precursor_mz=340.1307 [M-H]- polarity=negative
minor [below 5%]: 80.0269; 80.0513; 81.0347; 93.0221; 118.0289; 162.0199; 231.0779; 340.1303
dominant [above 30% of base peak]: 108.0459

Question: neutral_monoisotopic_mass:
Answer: 341.1376
Question: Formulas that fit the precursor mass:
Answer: C18H19N3O4 (+1.2 ppm), C12H21F2N3O6 (-5.5 ppm), C16H16FN7O (-6.0 ppm); 55 CHNOPSFCl formulas within 10 ppm
Question: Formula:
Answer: C18H19N3O4
Question: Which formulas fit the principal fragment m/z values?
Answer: 108.0459 C6H6NO-; 81.0347 C5H5O-
Question: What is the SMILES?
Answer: C1COCCN1C(=O)c1ccc(NC(=O)c2cccc(=O)n2C)cc1
Question: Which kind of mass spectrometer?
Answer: Bruker timsTOF Pro 2
Question: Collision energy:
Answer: 40 eV
Question: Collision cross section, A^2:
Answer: 190.4
